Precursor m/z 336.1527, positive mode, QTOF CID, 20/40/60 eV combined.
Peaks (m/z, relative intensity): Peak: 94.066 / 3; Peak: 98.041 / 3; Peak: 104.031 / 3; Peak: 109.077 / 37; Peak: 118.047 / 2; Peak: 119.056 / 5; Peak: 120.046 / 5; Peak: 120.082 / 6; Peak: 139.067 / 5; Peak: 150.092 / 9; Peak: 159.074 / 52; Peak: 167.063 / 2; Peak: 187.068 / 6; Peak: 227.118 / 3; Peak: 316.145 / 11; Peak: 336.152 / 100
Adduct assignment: [M+H]+
Elemental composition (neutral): C17H19F2N3O2
Key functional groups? amide; benzene ring; pyrazole
Putative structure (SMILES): Cc1nn(C(F)F)c(C)c1CC(=O)N1c2ccccc2OCC1C
